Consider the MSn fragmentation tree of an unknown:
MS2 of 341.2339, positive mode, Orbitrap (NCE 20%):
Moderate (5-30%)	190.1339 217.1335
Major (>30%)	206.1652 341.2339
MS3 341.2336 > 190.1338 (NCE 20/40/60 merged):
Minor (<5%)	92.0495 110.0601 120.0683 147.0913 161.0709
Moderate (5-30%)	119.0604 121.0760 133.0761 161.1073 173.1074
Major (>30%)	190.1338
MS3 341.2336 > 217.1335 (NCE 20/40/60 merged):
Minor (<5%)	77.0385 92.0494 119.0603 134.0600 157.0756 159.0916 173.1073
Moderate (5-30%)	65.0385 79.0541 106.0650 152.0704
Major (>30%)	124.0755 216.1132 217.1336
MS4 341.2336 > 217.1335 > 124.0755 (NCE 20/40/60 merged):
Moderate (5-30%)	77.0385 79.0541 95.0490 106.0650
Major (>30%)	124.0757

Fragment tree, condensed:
C20H29N4O+ -(C9H13NO)-> C11H16N3+
C20H29N4O+ -(C7H12N2)-> C13H17N2O+ -(C6H7N)-> C7H10NO+
1. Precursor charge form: [M+H]+
2. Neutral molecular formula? C20H28N4O
3. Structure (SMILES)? CCC(C(=O)Nc1ccc(C)cc1)N1CCC(c2ccn(C)n2)CC1
